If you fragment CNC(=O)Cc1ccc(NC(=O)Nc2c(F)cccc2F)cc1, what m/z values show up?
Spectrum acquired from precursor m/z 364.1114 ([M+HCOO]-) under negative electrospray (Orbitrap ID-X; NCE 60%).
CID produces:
<masses>58.0292 106.0654 122.0604 128.0309 132.0447 133.0525 163.0867</masses>
<heights>21 62 57 462 156 23 1000</heights>
